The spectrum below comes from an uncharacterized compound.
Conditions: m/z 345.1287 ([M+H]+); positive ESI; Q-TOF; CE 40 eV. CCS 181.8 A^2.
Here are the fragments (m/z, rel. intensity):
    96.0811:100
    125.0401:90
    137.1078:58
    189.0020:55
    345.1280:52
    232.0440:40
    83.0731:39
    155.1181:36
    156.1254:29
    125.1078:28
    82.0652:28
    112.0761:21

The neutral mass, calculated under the [M+H]+ assumption, is 345.1287 - 1.0073 = 344.1214 Da.
Mass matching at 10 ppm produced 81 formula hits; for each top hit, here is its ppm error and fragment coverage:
C15H19ClF2N4O -0.4 ppm, 100%
C13H15F3N6O2 +1.6 ppm, 100%
C15H21FN2O4S +2.4 ppm, 100%
C16H14F2N6O +5.0 ppm, 100%
Fragment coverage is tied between C15H21FN2O4S and C13H15F3N6O2; the assignment is C15H21FN2O4S (+2.4 ppm, RDBE 6).
Formulas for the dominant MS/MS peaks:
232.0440 C9H11FNO3S+, loss of C6H11NO
189.0020 C7H6FO3S+, loss of C8H16N2O
156.1254 C8H16N2O+, loss of C7H6FO3S
155.1181 C8H15N2O+, loss of C7H7FO3S
137.1078 C8H13N2+, loss of C7H9FO4S
125.1078 C7H13N2+, loss of C8H9FO4S
125.0401 C7H6FO+, loss of C8H16N2O3S
96.0811 C6H10N+, loss of C9H12FNO4S
83.0731 C5H9N+, loss of C10H13FNO4S
Annotated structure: 4-(4-fluoro-3-methoxybenzenesulfonyl)-6-methyl-octahydro-2H-pyrido[4,3-b][1,4]oxazine (C15H21FN2O4S), COc1cc(S(=O)(=O)N2CCOC3CCN(C)CC32)ccc1F
Stereo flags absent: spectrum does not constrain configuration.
